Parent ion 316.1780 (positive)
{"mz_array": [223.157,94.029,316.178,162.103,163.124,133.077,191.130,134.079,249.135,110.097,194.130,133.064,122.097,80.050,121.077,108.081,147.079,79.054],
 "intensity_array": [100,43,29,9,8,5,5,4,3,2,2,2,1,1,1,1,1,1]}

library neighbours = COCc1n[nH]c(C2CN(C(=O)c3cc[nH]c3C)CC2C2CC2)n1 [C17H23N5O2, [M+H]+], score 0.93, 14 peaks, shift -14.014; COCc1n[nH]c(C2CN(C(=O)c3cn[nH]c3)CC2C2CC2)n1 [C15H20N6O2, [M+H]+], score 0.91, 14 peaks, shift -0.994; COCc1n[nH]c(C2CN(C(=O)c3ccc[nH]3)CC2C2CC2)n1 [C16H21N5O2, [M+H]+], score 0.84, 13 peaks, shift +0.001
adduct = [M+H]+
formula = C16H21N5O2
groups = amide; methoxy; pyrrolidine
smiles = COCc1n[nH]c(C2CN(C(=O)c3cc[nH]c3)CC2C2CC2)n1
instrument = Bruker timsTOF Pro 2
collision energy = 20/40/60 eV combined
ccs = 175.8
